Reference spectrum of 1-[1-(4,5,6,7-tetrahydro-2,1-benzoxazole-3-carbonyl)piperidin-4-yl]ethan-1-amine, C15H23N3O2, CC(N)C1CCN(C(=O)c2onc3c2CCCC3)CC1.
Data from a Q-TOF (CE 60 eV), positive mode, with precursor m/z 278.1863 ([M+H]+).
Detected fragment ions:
<mz>80.014 150.056 94.066 77.040 93.058 79.055 95.086 80.050 67.056 81.034 122.061 91.055 96.082</mz>
<I>100 84 28 13 4 4 3 3 3 2 2 2 2</I>
CCS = 170.7
